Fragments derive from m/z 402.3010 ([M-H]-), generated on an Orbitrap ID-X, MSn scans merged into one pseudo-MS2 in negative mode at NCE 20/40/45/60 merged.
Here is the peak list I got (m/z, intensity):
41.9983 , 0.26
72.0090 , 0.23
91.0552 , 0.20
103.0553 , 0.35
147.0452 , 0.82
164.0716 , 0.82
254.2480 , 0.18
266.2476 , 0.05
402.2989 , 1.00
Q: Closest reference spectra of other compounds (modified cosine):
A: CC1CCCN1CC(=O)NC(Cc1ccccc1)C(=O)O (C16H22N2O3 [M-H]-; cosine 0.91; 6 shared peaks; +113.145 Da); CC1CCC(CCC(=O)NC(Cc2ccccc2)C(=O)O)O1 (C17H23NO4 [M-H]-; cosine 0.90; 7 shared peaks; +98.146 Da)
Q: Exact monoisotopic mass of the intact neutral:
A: 403.3086
Q: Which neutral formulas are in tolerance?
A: C23H43F2NS (-0.4 ppm), C25H41NO3 (-0.9 ppm), C19H42N5O2P (+1.6 ppm), C22H42FNO4 (-3.7 ppm); 7 CHNOPSFCl formulas within 5 ppm
Q: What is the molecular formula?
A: C25H41NO3
Q: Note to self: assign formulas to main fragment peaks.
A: 164.0716 C9H10NO2-; 147.0452 C9H7O2-; 103.0553 C8H7-
Q: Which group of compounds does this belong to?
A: Carboxylic acids and derivatives / Amino acids, peptides, and analogues
Q: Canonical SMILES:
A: CC(C)CCCCCCCCCCCCC(=O)NC(Cc1ccccc1)C(=O)O
